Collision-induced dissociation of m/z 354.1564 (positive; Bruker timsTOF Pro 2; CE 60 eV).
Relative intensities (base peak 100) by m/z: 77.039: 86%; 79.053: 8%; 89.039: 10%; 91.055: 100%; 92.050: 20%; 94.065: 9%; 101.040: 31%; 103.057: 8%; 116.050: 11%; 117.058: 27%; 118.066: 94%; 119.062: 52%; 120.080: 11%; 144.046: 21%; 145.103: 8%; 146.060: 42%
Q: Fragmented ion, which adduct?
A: [M+H]+
Q: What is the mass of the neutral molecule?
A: 353.1488
Q: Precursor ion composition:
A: C18H20N5O3+
Q: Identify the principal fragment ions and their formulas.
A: 146.060 C9H8NO+, 119.062 C7H7N2+, 118.066 C8H8N+, 91.055 C7H7+, 77.039 C6H5+
Q: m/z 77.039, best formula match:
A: C6H5+
Q: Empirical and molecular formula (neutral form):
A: C18H19N5O3
Q: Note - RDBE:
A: 12
Q: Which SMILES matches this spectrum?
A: C#CCCC1(CCC(=O)Nc2ccc(C3CC(=O)NC(=O)N3)cc2)N=N1
Q: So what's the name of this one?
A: 3-[3-(but-3-yn-1-yl)-3H-diazirin-3-yl]-N-[4-(2,6-dioxo-1,3-diazinan-4-yl)phenyl]propanamide
